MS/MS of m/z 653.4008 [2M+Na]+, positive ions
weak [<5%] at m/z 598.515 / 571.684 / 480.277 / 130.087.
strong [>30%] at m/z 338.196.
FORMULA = C17H25N5O
INSTRUMENT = Bruker timsTOF Pro 2
COLLISION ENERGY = 40 eV
CCS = 261.4
